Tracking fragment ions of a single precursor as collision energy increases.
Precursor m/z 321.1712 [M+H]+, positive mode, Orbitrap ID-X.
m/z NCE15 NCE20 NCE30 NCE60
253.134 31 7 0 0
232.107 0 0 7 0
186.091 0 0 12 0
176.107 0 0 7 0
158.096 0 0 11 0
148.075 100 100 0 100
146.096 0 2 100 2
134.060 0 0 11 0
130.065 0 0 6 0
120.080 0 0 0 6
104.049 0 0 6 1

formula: C19H20N4O
smiles: c1(C(=O)Nc2ccc(Cn3ccnc3)cc2)ccc(N(C)C)cc1
